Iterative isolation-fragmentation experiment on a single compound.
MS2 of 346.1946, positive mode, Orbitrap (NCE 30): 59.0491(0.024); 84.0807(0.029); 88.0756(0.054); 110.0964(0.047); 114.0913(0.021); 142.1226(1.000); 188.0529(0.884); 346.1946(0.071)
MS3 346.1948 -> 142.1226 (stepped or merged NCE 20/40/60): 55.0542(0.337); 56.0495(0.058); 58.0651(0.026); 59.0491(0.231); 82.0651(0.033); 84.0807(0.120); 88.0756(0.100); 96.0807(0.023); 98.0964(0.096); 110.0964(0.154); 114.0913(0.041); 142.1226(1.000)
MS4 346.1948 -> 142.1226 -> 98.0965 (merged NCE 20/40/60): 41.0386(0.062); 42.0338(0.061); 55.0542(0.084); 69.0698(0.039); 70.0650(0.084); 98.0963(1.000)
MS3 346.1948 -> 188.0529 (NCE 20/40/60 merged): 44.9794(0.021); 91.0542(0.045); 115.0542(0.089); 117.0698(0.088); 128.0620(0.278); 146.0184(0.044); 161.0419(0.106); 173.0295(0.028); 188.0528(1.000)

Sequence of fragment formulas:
C19H28N3OS+ -(C11H12N2S)-> C8H16NO+ -(C2H4O)-> C6H12N+
C19H28N3OS+ -(C8H18N2O)-> C11H10NS+
ADDUCT	[M+H]+
FORMULA	C19H27N3OS
SMILES	COCCN1CCC(NCc2ccc(-c3scnc3C)cc2)CC1
